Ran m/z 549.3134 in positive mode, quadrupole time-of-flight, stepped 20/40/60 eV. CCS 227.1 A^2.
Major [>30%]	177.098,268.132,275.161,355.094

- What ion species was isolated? [2M+H]+
- From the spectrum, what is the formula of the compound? C13H18N6O
